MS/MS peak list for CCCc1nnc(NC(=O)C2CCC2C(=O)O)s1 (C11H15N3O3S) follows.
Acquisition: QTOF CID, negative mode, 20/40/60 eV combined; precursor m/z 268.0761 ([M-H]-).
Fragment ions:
strong (>30%): 125.024 [C6H5O3-] 268.077 [C11H14N3O3S-]
medium (5-30%): 81.035 [C5H5O-] 95.026 123.056 142.044 [C5H8N3S-] 167.046 250.066 [C11H12N3O2S-]
weak (<5%): 149.036 162.103 224.086 [C10H14N3OS-]
CCS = 162.9
